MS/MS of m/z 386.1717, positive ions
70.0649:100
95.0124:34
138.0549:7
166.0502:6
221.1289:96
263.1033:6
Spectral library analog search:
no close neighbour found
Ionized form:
[M+H]+
Which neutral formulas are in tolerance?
C13H23N9O3S (-0.1 ppm), C20H23N3O5 (+1.7 ppm), C17H30ClF2NO2S (-2.5 ppm), C13H26ClF2N7S (+4.5 ppm), C12H28ClN7O3S (-4.8 ppm); 39 CHNOPSFCl formulas within 5 ppm
Molecular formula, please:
C20H23N3O5
In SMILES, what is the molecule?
COc1ccc(NC(=O)C2CCCN2C(=O)C(C)NC(=O)c2ccco2)cc1
Which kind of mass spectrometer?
Orbitrap ID-X
Collision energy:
merged NCE 15/20/60
